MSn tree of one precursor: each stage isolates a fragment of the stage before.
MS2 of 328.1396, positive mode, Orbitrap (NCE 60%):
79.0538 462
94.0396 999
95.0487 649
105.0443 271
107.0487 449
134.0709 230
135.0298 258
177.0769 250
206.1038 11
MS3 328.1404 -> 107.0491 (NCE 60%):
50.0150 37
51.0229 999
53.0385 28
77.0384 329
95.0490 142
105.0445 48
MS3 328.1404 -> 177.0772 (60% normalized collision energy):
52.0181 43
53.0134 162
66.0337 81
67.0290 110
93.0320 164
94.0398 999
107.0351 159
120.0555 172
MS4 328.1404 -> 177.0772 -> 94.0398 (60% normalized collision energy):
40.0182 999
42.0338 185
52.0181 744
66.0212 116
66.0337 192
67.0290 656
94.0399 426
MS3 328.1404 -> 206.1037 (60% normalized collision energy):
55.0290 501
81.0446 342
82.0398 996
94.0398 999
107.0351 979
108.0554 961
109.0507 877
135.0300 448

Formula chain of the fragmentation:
C16H18N5O3+ -(C9H11N5O2)-> C7H7O+
C16H18N5O3+ -(C8H9NO2)-> C8H9N4O+
C16H18N5O3+ -(C7H6O2)-> C9H12N5O+
{"adduct": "[M+H]+", "formula": "C16H17N5O3", "smiles": "CC(C)n1nccc1-c1nnc(NC(=O)COc2ccccc2)o1"}
